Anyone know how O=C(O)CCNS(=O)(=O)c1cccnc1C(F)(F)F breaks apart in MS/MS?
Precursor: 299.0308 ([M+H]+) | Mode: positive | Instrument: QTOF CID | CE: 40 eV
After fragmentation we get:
(78.0337, 15) (103.0296, 13) (128.0310, 85) (136.0441, 20) (146.0215, 63) (147.0293, 49) (186.9976, 14) (219.0043, 100)
